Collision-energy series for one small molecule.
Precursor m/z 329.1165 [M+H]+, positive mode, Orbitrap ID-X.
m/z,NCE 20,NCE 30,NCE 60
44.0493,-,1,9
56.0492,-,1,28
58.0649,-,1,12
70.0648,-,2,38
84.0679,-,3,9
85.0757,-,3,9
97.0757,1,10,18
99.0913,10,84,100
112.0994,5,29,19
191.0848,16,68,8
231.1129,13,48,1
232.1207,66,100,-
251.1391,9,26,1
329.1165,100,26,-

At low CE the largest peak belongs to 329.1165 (C14H21N2O5S+); by high CE, 99.0913 (C5H11N2+) is largest.
{"formula": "C14H20N2O5S", "smiles": "CS(=O)(=O)N1CCN(CCOc2cccc(C(=O)O)c2)CC1"}
